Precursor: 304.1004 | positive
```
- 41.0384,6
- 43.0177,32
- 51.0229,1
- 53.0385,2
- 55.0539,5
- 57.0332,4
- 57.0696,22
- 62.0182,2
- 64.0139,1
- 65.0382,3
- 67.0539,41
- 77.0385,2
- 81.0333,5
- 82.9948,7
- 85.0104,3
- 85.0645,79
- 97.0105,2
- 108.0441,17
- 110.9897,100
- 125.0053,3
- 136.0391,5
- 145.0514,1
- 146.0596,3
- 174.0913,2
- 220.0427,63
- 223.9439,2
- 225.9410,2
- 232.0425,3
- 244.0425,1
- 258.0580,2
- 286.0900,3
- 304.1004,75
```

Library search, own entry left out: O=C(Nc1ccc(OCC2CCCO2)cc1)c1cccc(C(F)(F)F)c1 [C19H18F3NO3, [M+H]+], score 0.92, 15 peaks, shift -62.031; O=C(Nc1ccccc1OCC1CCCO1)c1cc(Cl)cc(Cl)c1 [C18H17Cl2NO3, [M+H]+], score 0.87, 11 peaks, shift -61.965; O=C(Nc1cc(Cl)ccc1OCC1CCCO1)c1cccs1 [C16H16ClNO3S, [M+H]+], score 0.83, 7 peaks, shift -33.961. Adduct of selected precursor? [M+H]+. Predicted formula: C16H17NO3S. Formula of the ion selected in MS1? C16H18NO3S+. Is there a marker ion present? 57.0696 = butyl cation. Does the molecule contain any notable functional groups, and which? amide; benzene ring; thiophene. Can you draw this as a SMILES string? O=C(Nc1ccc(OCC2CCCO2)cc1)c1cccs1. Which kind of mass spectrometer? Orbitrap ID-X, MSn scans merged into one pseudo-MS2. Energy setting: merged NCE 20/30/40/60.
